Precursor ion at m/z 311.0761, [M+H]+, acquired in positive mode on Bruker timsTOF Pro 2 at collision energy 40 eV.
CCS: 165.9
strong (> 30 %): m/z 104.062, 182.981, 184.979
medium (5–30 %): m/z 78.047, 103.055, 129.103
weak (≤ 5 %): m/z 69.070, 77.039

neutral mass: 310.0681
precursor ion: C14H20BrN2O+
fragments: 182.981 C8H8Br+; 129.103 C6H13N2O+; 104.062 C8H8+
formula: C14H19BrN2O
rdbe: 6
groups: urea; benzene ring; aryl bromide
smiles: c1cc(Br)ccc1C(C)NC(=O)NC1CCCC1
name: 1-[1-(4-bromophenyl)ethyl]-3-cyclopentylurea
